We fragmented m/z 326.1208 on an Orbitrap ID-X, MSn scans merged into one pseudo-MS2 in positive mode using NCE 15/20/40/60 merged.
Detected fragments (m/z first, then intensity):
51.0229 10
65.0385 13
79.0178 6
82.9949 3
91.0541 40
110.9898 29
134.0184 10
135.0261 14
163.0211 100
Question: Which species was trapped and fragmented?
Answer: [M+H]+
Question: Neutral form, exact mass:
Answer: 325.1136
Question: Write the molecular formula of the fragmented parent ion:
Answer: C19H20NO2S+
Question: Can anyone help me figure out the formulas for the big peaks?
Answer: 163.0211 C9H7OS+; 135.0261 C8H7S+; 134.0184 C8H6S+; 91.0541 C7H7+; 82.9949 C4H3S+; 79.0178 C5H3O+; 65.0385 C5H5+; 51.0229 C4H3+
Question: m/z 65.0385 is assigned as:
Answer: C5H5+
Question: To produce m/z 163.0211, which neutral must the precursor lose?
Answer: C10H13NO
Question: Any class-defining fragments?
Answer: 91.0541 = benzyl/tropylium
Question: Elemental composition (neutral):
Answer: C19H19NO2S
Question: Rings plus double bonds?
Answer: 11
Question: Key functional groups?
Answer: amide; benzene ring; furan; thiophene
Question: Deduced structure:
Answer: O=C(CCCc1ccccc1)NCc1ccc(-c2ccsc2)o1
